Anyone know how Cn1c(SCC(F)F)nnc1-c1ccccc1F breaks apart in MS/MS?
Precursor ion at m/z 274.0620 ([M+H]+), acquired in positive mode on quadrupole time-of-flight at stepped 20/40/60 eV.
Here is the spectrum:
- 274.063   100 C11H11F3N3S+
- 136.056   36
- 190.044   32 C9H8N3S+
- 208.034   27 C9H7FN3S+
- 209.042   21 C9H8FN3S+
- 122.040   8
- 150.059   7
- 132.069   6
- 109.045   5 C7H6F+
- 210.040   4
- 149.051   4
- 134.040   4
CCS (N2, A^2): 152.9
